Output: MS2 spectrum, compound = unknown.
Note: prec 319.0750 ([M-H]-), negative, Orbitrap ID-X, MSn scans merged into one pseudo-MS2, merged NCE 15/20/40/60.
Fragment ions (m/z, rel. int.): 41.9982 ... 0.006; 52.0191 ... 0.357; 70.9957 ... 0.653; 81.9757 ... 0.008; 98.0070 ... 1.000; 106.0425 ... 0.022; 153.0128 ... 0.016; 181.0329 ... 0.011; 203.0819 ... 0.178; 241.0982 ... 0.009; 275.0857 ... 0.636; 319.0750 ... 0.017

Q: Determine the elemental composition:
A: C15H16N2O4S
Q: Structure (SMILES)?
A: COc1cc(C(=O)NCc2nc(C)c(C(=O)O)s2)ccc1C
